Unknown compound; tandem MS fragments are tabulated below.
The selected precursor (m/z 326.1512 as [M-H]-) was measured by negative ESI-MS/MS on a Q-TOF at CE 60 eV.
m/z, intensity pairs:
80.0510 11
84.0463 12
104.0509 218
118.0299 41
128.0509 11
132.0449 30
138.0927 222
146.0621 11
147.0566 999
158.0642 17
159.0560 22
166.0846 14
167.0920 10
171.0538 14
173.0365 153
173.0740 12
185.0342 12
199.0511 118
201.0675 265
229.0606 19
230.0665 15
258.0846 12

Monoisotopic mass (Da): 327.1583. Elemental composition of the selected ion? C18H20N3O3-. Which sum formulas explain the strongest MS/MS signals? 201.0675 C11H9N2O2-; 173.0365 C9H5N2O2-; 147.0566 C8H7N2O-; 138.0927 C8H12NO-; 104.0509 C7H6N-. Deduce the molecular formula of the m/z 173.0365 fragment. C9H5N2O2-. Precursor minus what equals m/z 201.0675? C7H11NO. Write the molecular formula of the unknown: C18H21N3O3. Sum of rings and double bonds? 10. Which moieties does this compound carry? amide; lactam; benzene ring. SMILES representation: C1CCCC1N1CC(C(=O)Nc2ccc3c(c2)C(=O)NC3)CC1=O.
